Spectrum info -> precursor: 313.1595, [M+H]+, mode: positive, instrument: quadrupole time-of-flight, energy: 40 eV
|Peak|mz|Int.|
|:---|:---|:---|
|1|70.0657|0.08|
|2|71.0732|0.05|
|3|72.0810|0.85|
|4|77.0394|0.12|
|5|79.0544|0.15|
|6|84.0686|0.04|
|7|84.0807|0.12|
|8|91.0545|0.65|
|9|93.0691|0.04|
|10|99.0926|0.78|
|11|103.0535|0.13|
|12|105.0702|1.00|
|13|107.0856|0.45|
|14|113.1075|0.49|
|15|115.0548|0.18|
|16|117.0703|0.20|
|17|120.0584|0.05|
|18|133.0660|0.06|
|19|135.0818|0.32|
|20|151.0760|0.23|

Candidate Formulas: C12H23ClF2N4O (-2.0 ppm), C11H24N2O8 (-3.3 ppm), C14H27Cl2FN2 (-4.2 ppm), C15H24N2O3S (+4.7 ppm); 34 CHNOPSFCl formulas within 10 ppm
Formula: C15H24N2O3S
Precursor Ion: C15H25N2O3S+
Fragments: 113.1075 C6H13N2+; 105.0702 C8H9+; 99.0926 C5H11N2+; 91.0545 C7H7+; 72.0810 C4H10N+
Smiles: CCN1CCN(S(=O)(=O)c2ccc(OC)c(C)c2C)CC1
